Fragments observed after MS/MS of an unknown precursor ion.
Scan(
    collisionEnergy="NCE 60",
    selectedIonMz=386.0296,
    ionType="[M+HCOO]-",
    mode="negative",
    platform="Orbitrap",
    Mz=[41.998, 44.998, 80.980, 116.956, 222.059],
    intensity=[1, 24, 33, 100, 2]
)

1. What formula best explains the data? C15H16ClNO2S2
2. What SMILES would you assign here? O=C(NCC1(c2ccsc2)CCOCC1)c1ccc(Cl)s1
